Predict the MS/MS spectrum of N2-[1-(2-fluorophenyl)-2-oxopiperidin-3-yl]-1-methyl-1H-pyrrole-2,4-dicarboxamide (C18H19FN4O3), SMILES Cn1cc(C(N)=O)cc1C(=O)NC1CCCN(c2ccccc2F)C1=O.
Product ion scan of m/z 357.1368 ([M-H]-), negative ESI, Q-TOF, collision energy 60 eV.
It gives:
Abundant (> 30 %) | 90.034, 110.041, 116.051, 118.030, 123.056
Less abundant (5–30 %) | 82.040, 109.042, 206.069
